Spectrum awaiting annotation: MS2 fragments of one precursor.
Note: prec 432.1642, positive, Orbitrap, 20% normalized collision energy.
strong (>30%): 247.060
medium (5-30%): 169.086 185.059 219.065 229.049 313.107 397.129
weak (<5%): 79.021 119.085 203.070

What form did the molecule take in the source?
[M+NH4]+
Exact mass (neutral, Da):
414.1315
Identify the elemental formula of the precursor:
C22H26NO8+
Exercise: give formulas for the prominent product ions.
397.129 C22H21O7+, 313.107 C18H17O5+, 247.060 C13H11O5+, 229.049 C13H9O4+, 185.059 C12H9O2+
Calculated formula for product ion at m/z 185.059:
C12H9O2+
Assign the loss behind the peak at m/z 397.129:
H5NO
Molecular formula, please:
C22H22O8
What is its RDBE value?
12
Superclass/class:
Podophyllotoxins
What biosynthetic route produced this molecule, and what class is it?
Shikimates and Phenylpropanoids; Lignans; Arylnaphthalene and aryltetralin lignans
Which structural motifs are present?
lactone; alcohol; methoxy; benzene ring
Molecule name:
podophyllotoxin
Which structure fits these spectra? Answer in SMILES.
COc1cc(C2c3cc4c(cc3C(O)C3COC(=O)C23)OCO4)cc(OC)c1OC
